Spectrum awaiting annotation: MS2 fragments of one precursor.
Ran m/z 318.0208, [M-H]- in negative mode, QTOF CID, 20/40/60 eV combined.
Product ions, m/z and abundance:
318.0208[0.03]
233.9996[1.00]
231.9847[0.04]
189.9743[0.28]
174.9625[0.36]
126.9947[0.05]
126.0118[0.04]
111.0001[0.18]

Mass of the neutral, [M-H]- basis: 318.0208 + 1.0073 = 319.0281 Da
Mass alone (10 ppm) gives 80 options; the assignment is C12H14ClNO5S, error -0.1 ppm, RDBE 6.
Taking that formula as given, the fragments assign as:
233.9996 C8H9ClNO3S-, loss of C4H4O2
231.9847 C8H7ClNO3S-, loss of C4H6O2
189.9743 C6H5ClNO2S-, loss of C6H8O3
174.9625 C6H4ClO2S-, loss of C6H9NO3
111.0001 C6H4Cl-, loss of C6H9NO5S
Annotation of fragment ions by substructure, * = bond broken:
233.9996 *OCCN(*)S(=O)(=O)c1ccc(Cl)cc1
231.9847 *OCCN(*)S(=O)(=O)c1ccc(Cl)cc1
189.9743 *N(*)S(=O)(=O)c1ccc(Cl)cc1
174.9625 *S(=O)(=O)c1ccc(Cl)cc1
The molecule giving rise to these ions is O=C(O)CC1CN(S(=O)(=O)c2ccc(Cl)cc2)CCO1 (C12H14ClNO5S).
